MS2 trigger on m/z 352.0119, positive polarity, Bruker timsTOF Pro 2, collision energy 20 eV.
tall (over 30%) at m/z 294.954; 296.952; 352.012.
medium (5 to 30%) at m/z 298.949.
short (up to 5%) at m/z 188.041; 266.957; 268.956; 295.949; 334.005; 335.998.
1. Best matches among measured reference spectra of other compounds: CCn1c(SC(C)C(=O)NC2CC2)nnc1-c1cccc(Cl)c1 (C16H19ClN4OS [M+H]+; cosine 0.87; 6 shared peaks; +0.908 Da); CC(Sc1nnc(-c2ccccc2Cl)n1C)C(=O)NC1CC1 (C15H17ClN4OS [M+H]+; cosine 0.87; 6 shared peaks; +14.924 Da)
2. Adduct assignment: [M+H]+
3. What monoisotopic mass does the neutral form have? 351.0041
4. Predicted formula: C14H14BrN3OS
5. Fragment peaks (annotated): 188.041 C10H8N2S+
6. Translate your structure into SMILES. O=C(CSc1nccn1-c1ccc(Br)cc1)NC1CC1
